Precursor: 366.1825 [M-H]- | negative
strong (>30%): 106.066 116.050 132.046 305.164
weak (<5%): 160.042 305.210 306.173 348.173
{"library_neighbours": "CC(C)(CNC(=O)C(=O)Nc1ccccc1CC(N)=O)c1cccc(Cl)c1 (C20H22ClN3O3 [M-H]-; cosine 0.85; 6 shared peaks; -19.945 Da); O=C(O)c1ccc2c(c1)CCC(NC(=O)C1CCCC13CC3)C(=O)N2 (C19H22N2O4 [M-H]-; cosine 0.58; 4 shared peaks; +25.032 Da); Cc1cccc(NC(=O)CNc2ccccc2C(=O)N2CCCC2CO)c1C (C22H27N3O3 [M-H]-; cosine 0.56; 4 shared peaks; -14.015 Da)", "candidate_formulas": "C21H25N3O3 (+0.5 ppm), C9H25F4N9S (+2.2 ppm), C16H26ClN7O (+2.8 ppm); 46 CHNOPSFCl formulas within 10 ppm", "formula": "C21H25N3O3", "fragments": "306.173 C20H22N2O-, 305.164 C20H21N2O-, 132.046 C8H6NO-, 116.050 C8H6N-, 106.066 C7H8N-", "smiles": "c1ccc(C)cc1C(C)(C)CNC(=O)C(=O)Nc1ccccc1CC(N)=O", "instrument": "Bruker timsTOF Pro 2", "collision_energy": "40 eV", "ccs": "209.4"}
